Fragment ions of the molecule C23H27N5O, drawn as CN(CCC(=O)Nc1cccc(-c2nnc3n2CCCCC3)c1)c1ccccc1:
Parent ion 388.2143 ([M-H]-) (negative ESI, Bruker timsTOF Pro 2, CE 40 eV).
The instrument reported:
(106.067, 100) C7H8N-
(227.130, 17) C13H15N4-
(281.142, 50) C16H17N4O-
(388.215, 77) C23H26N5O-
Ion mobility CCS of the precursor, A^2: 205.6
